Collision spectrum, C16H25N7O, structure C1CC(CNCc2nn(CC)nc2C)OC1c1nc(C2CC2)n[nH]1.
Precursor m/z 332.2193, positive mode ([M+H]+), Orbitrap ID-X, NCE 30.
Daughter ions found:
332.2177: 14; 233.1508: 6; 192.1130: 11; 174.1024: 3; 128.1066: 5; 124.0866: 100; 112.0992: 5
